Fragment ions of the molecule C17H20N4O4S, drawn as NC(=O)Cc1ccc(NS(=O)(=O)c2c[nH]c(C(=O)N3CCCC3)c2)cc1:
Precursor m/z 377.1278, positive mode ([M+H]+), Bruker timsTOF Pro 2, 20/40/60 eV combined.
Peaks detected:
strong (>30%): 377.1284 [C17H21N4O4S+] 332.1072 [C16H18N3O3S+] 227.0489 179.0818 106.0650 [C7H8N+] 72.0809 [C4H10N+]
medium (5-30%): 201.0699 164.0939 163.0888 98.0600 [C5H8NO+] 94.0280 [C5H4NO+] 70.0659 [C4H8N+]
weak (<5%): 155.9752 [C5H2NO3S+] 124.0758 107.0614 [C6H7N2+] 80.0488 [C5H6N+]
